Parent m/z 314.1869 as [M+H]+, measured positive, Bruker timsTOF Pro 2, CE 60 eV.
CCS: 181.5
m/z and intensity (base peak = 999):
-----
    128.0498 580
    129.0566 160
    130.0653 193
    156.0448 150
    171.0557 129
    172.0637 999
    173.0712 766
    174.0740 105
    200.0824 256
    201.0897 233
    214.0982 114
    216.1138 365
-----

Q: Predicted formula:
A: C18H23N3O2
Q: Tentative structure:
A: CN(C)c1cc(C(=O)NC2(C)CCOCC2)c2ccccc2n1
